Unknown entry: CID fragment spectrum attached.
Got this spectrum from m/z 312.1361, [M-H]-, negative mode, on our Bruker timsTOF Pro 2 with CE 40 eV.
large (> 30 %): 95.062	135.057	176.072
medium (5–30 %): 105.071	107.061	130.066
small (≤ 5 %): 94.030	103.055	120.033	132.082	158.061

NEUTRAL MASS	313.1426
PRECURSOR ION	C17H18N3O3-
FORMULA	C17H19N3O3
RDBE	10
GROUPS	carboxylic acid; amide; benzene ring; pyrazole
SMILES	Cc1cc(C)n(CC(=O)N2Cc3ccccc3CC2C(=O)O)n1
NAME	2-[2-(3,5-dimethyl-1H-pyrazol-1-yl)acetyl]-1,2,3,4-tetrahydroisoquinoline-3-carboxylic acid
